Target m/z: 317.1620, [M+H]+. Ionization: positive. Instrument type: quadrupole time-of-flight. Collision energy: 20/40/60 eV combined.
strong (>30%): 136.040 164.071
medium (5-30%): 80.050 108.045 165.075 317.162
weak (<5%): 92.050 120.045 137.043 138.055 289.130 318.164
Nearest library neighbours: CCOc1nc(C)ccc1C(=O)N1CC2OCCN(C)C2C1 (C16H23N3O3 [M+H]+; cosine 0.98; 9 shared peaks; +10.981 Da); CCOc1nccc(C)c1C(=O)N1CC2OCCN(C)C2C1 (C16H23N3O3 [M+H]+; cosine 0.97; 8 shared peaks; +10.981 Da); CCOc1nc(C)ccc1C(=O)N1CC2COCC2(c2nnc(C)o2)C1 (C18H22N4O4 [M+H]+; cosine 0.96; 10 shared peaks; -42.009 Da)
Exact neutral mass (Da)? 316.1535
Anyone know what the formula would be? C16H20N4O3
Parent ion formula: C16H21N4O3+
Give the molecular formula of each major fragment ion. 164.071 C9H10NO2+, 136.040 C7H6NO2+, 108.045 C6H6NO+, 92.050 C6H6N+, 80.050 C5H6N+
SMILES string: CCOc1nc(C)ccc1C(=O)NC1CC(O)C1n1cccn1
